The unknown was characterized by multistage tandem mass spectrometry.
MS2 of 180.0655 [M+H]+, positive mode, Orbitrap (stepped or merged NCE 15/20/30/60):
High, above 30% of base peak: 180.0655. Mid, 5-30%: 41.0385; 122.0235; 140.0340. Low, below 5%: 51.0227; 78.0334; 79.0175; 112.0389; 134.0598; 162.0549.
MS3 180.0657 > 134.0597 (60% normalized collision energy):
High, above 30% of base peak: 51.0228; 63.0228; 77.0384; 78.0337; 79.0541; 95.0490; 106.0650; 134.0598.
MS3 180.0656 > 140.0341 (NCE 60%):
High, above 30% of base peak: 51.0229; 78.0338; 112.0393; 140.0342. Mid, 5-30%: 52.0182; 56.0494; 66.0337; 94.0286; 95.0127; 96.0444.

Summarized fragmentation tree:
C9H10NO3+ -(CH2O2)-> C8H8NO+
C9H10NO3+ -(C3H4)-> C6H6NO3+
- Give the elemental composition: C9H9NO3
- Structure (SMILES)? O=C(O)c1ccc(=O)n(C2CC2)c1
